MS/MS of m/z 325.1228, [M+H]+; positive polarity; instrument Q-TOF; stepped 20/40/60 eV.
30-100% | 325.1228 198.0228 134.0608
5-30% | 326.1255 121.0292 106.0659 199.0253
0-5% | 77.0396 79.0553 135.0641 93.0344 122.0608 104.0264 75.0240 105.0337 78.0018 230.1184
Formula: C15H20N2O4S. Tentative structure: CNS(=O)(=O)c1ccc(C(=O)N2CCC3(CCOC3)C2)cc1.
